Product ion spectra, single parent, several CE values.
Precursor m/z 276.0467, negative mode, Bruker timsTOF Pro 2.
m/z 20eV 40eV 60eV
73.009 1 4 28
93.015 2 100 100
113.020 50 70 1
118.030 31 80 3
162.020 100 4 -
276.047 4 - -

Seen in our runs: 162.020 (C8H4NO3-) tops the low-energy scan, 93.015 (C6H2F-) tops the high-energy scan.
Q: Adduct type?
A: [M-H]-
Q: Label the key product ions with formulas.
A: 162.020 C8H4NO3-; 118.030 C7H4NO-; 113.020 C6H3F2-; 93.015 C6H2F-; 73.009 C6H-
Q: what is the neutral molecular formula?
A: C14H9F2NO3
Q: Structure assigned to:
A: 4-(2,6-difluorobenzamido)benzoic acid
Q: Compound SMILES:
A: O=C(O)c1ccc(NC(=O)c2c(F)cccc2F)cc1
